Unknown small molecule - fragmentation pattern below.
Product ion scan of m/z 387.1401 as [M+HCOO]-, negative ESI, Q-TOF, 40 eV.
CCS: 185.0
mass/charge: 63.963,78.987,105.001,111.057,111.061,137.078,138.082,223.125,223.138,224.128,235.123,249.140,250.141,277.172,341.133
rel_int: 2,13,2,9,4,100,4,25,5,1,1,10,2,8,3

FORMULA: C16H23FN2O3S
GROUPS: amide; tertiary amine; benzene ring; aryl fluoride
SMILES: CCC(C(=O)NCCN1CCS(=O)(=O)CC1)c1ccc(F)cc1
